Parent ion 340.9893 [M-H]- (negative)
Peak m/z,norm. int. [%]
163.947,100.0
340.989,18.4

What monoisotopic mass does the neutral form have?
341.9974
Which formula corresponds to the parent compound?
C14H9Cl2FN2O3
Fragmentation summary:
163.947 C5HCl2FN-
SMILES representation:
O=C(Nc1cccc(C(=O)OC)c1)c1cc(F)c(Cl)nc1Cl
Which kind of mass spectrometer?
Orbitrap ID-X, MSn scans merged into one pseudo-MS2
Collision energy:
merged NCE 20/30/40/60
